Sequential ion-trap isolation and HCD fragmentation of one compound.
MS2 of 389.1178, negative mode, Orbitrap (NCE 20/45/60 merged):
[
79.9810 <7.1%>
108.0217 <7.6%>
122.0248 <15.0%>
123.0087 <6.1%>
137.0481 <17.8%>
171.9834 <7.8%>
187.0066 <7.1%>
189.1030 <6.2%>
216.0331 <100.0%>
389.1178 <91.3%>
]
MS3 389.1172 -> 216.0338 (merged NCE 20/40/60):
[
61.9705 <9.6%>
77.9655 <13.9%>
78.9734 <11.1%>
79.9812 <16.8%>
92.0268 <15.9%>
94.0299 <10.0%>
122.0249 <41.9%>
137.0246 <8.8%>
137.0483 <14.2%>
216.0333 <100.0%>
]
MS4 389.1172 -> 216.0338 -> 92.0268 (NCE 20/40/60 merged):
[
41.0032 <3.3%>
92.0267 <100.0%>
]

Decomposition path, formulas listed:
C19H21N2O5S- -(C11H11NO)-> C8H10NO4S- -(C2H6NO3S)-> C6H4O-
Ionization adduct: [M-H]-. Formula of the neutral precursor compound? C19H22N2O5S. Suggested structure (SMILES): O=S(=O)(NCC1CC(=O)N(c2ccccc2)C1)c1cc(OC)ccc1OC.
